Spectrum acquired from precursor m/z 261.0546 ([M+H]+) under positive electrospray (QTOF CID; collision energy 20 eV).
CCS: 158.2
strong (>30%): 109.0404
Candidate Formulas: C15H10F2S (+0.8 ppm), C9H10ClFN4O2 (-1.2 ppm), C10H8N6OS (-2.7 ppm), C12H9ClN4O (+3.2 ppm), C8H15Cl2FN2O2 (-8.2 ppm); 43 CHNOPSFCl formulas within 10 ppm
Formula: C12H9ClN4O
Smiles: Cc1cc(-c2nc(-c3cccc(Cl)c3)no2)[nH]n1
